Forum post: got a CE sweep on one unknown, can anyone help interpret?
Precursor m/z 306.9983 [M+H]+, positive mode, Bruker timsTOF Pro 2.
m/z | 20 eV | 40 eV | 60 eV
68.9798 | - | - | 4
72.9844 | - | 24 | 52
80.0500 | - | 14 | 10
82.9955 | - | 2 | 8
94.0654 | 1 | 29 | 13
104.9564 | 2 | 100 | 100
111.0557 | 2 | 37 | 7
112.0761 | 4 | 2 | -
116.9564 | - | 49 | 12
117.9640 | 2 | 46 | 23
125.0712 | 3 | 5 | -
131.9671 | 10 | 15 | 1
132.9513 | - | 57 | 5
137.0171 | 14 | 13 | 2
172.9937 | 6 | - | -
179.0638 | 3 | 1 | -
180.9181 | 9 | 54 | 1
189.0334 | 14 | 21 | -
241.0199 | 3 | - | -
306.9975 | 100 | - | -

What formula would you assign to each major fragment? 189.0334 C6H9N2O3S+; 180.9181 C4H2ClO2S2+; 117.9640 C4H3ClS+; 116.9564 C4H2ClS+; 111.0557 C5H7N2O+; 94.0654 C6H8N+; 80.0500 C5H6N+
Which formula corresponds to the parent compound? C10H11ClN2O3S2
Assigned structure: CC(C)c1cc(NS(=O)(=O)c2ccc(Cl)s2)no1
Proper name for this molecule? 5-chloro-N-[5-(propan-2-yl)-1,2-oxazol-3-yl]thiophene-2-sulfonamide
